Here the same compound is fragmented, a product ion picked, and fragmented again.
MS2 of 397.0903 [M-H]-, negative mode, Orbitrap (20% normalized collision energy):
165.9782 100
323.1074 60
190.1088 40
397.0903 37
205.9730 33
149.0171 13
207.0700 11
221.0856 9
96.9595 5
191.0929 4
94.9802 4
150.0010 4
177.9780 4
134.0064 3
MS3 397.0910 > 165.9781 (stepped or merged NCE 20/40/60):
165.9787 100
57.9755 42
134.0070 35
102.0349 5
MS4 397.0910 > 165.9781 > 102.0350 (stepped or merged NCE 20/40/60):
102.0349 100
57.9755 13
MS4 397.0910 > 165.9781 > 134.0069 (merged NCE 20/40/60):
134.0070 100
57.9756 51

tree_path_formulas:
C18H17N6OS2- -(C11H13N5O)-> C7H4NS2- -(S)-> C7H4NS-
- Which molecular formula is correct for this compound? C18H18N6OS2
- Best-matching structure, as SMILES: CCN(CC)c1ncc(C#N)c(NC(=O)CSc2nc3ccccc3s2)n1
